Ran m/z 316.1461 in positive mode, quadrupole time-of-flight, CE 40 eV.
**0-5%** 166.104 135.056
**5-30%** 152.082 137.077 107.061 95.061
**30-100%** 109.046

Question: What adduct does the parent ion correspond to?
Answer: [M+H]+
Question: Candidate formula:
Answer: C17H18FN3O2
Question: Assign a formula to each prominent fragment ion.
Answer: 152.082 C7H10N3O+, 137.077 C9H10F+, 109.046 C7H6F+
Question: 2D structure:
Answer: CCC(C(=O)NCC(=O)Nc1cccnc1)c1ccc(F)cc1
